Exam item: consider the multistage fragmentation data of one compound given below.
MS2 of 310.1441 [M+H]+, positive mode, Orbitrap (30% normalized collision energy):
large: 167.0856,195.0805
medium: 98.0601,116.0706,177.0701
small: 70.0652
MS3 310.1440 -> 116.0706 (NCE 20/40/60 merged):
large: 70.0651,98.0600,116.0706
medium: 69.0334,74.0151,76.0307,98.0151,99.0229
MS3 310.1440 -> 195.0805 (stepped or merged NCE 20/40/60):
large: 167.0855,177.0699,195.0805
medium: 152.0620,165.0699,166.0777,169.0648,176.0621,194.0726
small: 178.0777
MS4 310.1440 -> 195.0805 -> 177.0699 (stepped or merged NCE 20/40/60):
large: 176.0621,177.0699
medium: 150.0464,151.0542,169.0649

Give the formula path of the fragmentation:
C19H20NO3+ -(C14H10O)-> C5H10NO2+
C19H20NO3+ -(C5H9NO2)-> C14H11O+ -(H2O)-> C14H9+
Q: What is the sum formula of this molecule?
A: C19H19NO3
Q: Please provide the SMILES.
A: C1(C(=O)O)CCN(C(=O)C2CC2c2ccc3ccccc3c2)C1
